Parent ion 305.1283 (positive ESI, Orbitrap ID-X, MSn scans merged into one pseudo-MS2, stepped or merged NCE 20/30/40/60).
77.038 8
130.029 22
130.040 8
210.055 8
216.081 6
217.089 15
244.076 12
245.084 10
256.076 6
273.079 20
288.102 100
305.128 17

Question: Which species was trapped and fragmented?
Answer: [M+H]+
Question: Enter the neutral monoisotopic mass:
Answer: 304.1212
Question: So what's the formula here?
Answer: C19H16N2O2
Question: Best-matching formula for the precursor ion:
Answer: C19H17N2O2+
Question: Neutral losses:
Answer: H3N (ammonia) to 288.102
Question: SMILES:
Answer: COc1ccc(C=Nc2ccccc2C(N)=O)c2ccccc12
